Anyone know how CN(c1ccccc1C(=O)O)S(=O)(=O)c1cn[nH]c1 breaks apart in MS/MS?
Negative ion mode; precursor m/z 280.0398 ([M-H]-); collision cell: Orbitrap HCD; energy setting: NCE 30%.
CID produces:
{"mass_to_charge": [63.9624, 65.0144, 66.0223, 67.0301, 79.9574, 79.9812, 101.9657, 102.9735, 116.0509, 129.9846, 130.9924, 143.0619, 150.0564, 157.0650, 170.0729, 172.0886, 200.0837, 209.0397, 236.0507],
 "intensity": [3, 23, 16, 4, 3, 3, 15, 7, 10, 43, 24, 7, 6, 11, 4, 45, 6, 100, 3],
 "assignment": ["O2S-", "C3HN2-", "C3H2N2-", "C3H3N2-", "O3S-", "", "", "", "C8H6N-", "C3H2N2O2S-", "C3H3N2O2S-", "", "C8H8NO2-", "", "", "", "", "", "C10H10N3O2S-"]}
